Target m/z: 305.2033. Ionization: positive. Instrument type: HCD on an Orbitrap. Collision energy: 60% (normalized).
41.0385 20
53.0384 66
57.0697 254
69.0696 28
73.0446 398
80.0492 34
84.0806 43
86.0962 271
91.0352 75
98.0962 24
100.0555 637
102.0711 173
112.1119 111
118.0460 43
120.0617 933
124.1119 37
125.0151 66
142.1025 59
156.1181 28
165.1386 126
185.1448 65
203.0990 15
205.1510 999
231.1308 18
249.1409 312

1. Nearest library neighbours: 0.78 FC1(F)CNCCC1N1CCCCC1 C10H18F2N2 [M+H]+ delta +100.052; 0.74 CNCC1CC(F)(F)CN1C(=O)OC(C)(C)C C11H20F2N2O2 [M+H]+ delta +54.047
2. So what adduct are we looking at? [M+H]+
3. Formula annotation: C15H26F2N2O2
4. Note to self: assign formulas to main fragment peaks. 205.1510 C10H19F2N2+; 120.0617 C5H8F2N+; 100.0555 C5H7FN+
5. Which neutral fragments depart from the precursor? C5H8O2 (a Boc group, as isobutene + CO2) to 205.1510
6. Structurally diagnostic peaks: 57.0697 = butyl cation
7. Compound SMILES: CC(C)(C)OC(=O)N1CCC(N2CCCCC2)C(F)(F)C1
